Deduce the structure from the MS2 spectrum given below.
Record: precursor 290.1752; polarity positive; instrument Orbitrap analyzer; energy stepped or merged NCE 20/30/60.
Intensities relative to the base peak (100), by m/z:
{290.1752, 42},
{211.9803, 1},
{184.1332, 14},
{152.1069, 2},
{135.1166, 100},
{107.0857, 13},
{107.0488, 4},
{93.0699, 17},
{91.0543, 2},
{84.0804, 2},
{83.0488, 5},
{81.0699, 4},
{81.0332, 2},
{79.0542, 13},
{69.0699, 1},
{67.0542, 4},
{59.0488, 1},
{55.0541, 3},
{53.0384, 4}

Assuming [M+H]+, subtracting the adduct gives 290.1752 - 1.0073 = 289.1679 Da for the neutral.
Note: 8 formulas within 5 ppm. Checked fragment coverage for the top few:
C17H23NO3 +0.4 ppm, 99%
C10H23N7OS -1.9 ppm, 99%
C11H24N5O2P +4.0 ppm, 99%
Tied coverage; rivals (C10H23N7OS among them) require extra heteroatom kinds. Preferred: C17H23NO3, +0.4 ppm, RDBE 7.
My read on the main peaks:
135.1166 C10H15+, loss of C7H9NO3
107.0857 C8H11+, loss of C9H13NO3
93.0699 C7H9+, loss of C10H15NO3
83.0488 C5H7O+, loss of C12H17NO2
79.0542 C6H7+, loss of C11H17NO3
Structure: COCc1ccc(C(=O)NC23CC4CC(CC(C4)C2)C3)o1 (C17H23NO3).
